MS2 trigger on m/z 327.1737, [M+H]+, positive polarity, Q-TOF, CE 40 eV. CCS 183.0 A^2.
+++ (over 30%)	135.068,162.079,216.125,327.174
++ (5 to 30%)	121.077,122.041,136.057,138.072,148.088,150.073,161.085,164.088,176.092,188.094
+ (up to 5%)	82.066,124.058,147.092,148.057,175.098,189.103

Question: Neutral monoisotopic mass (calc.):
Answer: 326.1655
Question: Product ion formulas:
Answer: 216.125 C11H14N5+; 162.079 C7H8N5+; 135.068 C6H7N4+
Question: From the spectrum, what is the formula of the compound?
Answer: C17H19FN6
Question: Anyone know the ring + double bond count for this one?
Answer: 11
Question: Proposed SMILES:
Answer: Cc1nnc2ccc(N3CCC(Nc4ccccc4F)CC3)nn12
Question: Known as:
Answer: N-(2-fluorophenyl)-1-{3-methyl-[1,2,4]triazolo[4,3-b]pyridazin-6-yl}piperidin-4-amine
